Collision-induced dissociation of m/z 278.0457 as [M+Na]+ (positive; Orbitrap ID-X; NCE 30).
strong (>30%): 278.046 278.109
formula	C11H13NO4S
precursor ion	C11H13NNaO4S+
